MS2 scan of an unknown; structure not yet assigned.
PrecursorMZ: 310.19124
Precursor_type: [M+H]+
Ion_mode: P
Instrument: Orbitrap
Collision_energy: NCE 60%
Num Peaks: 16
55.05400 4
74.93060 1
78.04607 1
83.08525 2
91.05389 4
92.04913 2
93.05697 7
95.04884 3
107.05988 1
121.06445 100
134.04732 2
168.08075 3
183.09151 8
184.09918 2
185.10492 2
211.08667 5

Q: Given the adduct [M+H]+, what is the neutral mass? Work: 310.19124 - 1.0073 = 309.1840 Da.
Against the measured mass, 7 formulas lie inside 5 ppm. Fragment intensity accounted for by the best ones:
C19H23N3O -0.5 ppm, 97%
C9H21F2N9O +0.8 ppm, 25%
C16H24FN3O2 -4.2 ppm, 85%
Selected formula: C19H23N3O (error -0.5 ppm, RDBE 10).
Diagnostic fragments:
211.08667 C13H11N2O+, loss of C6H13N
183.09151 C12H11N2+, loss of C7H13NO
95.04884 C6H7O+, loss of C13H17N3
93.05697 C6H7N+, loss of C13H17N2O
55.05400 C4H7+, loss of C15H17N3O
Q: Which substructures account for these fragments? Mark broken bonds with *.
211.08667 *C(=O)Nc1ccc(Nc2ccccc2)cc1
183.09151 *Nc1ccc(Nc2ccccc2)cc1
93.05697 *Nc1ccccc1
Best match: O=C(Nc1ccc(Nc2ccccc2)cc1)NC1CCCCC1 [C19H23N3O]
